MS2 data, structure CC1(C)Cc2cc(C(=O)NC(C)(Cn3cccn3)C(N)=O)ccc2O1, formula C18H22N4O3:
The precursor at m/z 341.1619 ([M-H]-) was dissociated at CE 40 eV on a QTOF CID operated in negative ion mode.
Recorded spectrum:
255.114 : 60 "C15H15N2O2-" | 242.107 : 81 "C14H14N2O2-" | 230.119 : 1000 "C14H16NO2-" | 190.088 : 421 "C11H12NO2-" | 189.092 : 553 | 150.067 : 49 "C7H8N3O-" | 147.081 : 70 "C10H11O-" | 67.031 : 357 "C3H3N2-"
Collision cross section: 189.1
